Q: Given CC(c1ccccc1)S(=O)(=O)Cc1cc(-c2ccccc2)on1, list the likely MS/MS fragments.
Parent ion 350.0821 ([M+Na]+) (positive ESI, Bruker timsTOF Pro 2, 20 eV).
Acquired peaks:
ProductMz	RelativeIntensity	label
105.0700	7	C8H9+
155.0477	12
182.0584	100	C10H9NNaO+
246.0205	29	C10H9NNaO3S+
286.1207	4
350.0833	68	C18H17NNaO3S+
CCS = 260.2
